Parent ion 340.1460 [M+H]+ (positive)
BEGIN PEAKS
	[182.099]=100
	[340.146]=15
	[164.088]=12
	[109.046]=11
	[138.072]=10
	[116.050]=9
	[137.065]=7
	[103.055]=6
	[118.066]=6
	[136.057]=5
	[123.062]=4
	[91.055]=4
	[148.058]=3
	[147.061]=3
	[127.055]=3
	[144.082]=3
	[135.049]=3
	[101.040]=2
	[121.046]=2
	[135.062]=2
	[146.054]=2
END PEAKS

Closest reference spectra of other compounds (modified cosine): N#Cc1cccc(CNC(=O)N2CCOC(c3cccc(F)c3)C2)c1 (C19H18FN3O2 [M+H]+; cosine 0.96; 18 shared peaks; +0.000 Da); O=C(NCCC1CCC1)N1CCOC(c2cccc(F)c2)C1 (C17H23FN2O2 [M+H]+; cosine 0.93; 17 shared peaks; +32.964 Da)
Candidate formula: C19H18FN3O2
Translate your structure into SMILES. N#Cc1ccc(CNC(=O)N2CCOC(c3ccccc3F)C2)cc1
Common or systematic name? N-[(4-cyanophenyl)methyl]-2-(2-fluorophenyl)morpholine-4-carboxamide
MS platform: Bruker timsTOF Pro 2
Which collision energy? 20/40/60 eV combined
CCS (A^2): 185.7
